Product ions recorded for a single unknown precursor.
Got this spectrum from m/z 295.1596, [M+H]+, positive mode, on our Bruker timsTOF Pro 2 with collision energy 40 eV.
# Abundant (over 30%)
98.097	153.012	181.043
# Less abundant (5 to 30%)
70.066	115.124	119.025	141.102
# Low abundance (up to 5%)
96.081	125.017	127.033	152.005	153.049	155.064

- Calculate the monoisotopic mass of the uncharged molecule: 294.1514
- Elemental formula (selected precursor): C14H23N4OS+
- Major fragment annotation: 181.043 C8H9N2OS+; 153.012 C6H5N2OS+; 98.097 C6H12N+
- What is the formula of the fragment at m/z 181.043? C8H9N2OS+
- Seeing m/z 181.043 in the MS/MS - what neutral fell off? C6H14N2
- Identify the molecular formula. C14H22N4OS
- DBE: 6
- What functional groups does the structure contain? tertiary amine; urea; thioether; pyridine; piperidine
- Compound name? 3-[6-(ethylsulfanyl)pyridin-3-yl]-1-(1-methylpiperidin-4-yl)urea
- Best-matching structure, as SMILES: CCSc1ccc(NC(=O)NC2CCN(C)CC2)cn1
